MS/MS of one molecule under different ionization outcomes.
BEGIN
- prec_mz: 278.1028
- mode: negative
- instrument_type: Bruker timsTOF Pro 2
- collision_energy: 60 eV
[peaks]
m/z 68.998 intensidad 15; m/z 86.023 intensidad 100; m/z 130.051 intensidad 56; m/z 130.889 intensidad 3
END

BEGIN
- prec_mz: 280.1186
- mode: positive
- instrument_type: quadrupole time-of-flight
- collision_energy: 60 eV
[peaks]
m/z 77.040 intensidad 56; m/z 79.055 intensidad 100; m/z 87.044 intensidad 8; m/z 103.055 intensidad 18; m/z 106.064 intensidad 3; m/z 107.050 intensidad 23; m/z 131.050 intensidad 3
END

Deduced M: 279.1101 from 278.1028 as [M-H]-; 279.1113 from 280.1186 as [M+H]+.
1. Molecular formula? C14H17NO5
2. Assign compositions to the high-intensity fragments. from the [M+H]+ precursor, 106.064 C7H8N+; 103.055 C8H7+; 87.044 C4H7O2+; 79.055 C6H7+; 77.040 C6H5+
3. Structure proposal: O=C(O)CC(NC(=O)C1COCCO1)c1ccccc1
